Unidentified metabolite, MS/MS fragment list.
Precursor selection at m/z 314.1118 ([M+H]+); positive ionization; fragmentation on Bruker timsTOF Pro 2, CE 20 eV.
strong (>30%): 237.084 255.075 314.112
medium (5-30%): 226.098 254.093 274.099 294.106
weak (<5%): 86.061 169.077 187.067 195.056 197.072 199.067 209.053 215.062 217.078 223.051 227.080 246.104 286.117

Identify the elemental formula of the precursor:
C14H15F3N3O2+
Note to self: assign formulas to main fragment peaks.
294.106 C14H14F2N3O2+; 274.099 C14H13FN3O2+; 255.075 C12H10F3N2O+; 254.093 C14H12N3O2+; 237.084 C12H11F2N2O+
Elemental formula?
C14H14F3N3O2
Suggested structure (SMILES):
c1(N2CCOC(C(=O)NC)C2)ccc(C(F)(F)F)c(C#N)c1
